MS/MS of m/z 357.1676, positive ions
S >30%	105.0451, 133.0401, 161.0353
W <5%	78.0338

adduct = [M+H]+
formula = C17H20N6O3
fragments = 161.0353 C8H5N2O2+; 133.0401 C7H5N2O+; 105.0451 C6H5N2+
rdbe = 11
smiles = CN(C)c1noc(C2CCN(C(=O)c3ccc4[nH]c(=O)[nH]c4c3)CC2)n1
instrument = Bruker timsTOF Pro 2
collision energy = 60 eV
ccs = 192.1
